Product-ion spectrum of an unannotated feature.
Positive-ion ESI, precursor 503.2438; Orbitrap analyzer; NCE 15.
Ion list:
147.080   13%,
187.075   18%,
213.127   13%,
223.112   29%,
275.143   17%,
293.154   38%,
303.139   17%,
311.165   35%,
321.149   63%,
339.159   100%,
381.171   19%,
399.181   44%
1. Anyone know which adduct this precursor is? [M+H]+
2. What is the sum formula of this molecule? C28H35FO7
3. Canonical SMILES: C1CCCC12OC1CC3C4CCC5=CC(=O)C=CC5(C)C4(F)C(O)CC3(C)C1(C(=O)COC(C)=O)O2
4. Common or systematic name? amcinonide
